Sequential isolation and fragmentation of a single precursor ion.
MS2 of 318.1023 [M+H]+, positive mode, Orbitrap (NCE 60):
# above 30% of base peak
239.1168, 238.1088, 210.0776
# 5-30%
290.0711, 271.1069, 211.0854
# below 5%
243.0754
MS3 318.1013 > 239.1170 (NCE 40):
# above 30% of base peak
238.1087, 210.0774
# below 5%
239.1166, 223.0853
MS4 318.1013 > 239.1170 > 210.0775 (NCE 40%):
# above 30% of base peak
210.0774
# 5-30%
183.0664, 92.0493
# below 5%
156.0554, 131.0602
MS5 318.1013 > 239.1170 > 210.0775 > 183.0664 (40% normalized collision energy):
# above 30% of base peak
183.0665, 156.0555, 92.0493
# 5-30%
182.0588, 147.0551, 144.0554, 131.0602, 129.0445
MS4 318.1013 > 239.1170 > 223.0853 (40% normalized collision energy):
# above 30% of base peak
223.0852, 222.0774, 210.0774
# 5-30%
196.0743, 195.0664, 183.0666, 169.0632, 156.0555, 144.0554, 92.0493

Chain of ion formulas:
C14H16N5O2S+ -(CH3O2S)-> C13H13N5+ -(C2H5)-> C11H8N5+ -(CHN)-> C10H7N4+
C14H16N5O2S+ -(CH3O2S)-> C13H13N5+ -(CH4)-> C12H9N5+
Q: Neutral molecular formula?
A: C14H15N5O2S
Q: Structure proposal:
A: CCn1cnc2c(Nc3ccc(S(C)(=O)=O)cc3)ncnc21
